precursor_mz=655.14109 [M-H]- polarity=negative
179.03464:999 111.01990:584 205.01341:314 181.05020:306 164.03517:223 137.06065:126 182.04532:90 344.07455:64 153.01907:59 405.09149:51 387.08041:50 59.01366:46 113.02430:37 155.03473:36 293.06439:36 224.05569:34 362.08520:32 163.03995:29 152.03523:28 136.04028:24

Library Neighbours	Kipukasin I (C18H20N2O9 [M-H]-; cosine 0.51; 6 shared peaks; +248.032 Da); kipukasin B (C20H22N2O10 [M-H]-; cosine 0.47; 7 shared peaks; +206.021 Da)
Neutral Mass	656.1490
Formula	C30H28N2O15
Fragments	205.01341 C10H5O5-; 181.05020 C9H9O4-; 179.03464 C9H7O4-; 137.06065 C8H9O2-; 111.01990 C4H3N2O2-
Class	Nucleosides, nucleotides, and analogues > Pyrimidine nucleosides
Smiles	C=C(Oc1cc(C(=O)OCC2OC(n3ccc(=O)[nH]c3=O)C(OC(C)=O)C2OC(=O)c2c(C)cc(O)cc2OC)ccc1O)C(=O)O
Instrument	Orbitrap ID-X
Collision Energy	NCE 30
